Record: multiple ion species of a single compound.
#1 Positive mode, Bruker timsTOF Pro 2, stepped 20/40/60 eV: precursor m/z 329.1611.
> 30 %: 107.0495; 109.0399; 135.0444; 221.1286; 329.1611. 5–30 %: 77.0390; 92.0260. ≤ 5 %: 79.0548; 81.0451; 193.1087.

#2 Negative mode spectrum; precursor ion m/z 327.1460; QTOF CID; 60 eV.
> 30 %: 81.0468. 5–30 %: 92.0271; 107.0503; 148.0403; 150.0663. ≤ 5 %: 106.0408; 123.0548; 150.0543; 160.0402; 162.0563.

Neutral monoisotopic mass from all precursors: 328.1538 from 329.1611 as [M+H]+; 328.1533 from 327.1460 as [M-H]-.
1. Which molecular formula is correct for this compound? C17H20N4O3
2. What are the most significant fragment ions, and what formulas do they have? from the [M-H]- precursor, 150.0663 C7H8N3O-, 148.0403 C8H6NO2-, 107.0503 C7H7O-, 92.0271 C4H2N3-, 81.0468 C4H5N2-
3. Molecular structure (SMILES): [nH]1cnc(C(=O)N2CCN(C(=O)c3cccc(OC)c3)CC2)c1C
